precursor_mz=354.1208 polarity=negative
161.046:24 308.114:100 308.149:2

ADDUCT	[M+HCOO]-
NEUTRAL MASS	309.1226
FORMULA	C16H15N5O2
FRAGMENTS	308.114 C16H14N5O2-, 161.046 C7H5N4O-
SMILES	O=C(NCCc1ccccc1)Nc1ccc2[nH]nnc(=O)c2c1
INSTRUMENT	Orbitrap ID-X
COLLISION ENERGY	15% (normalized)
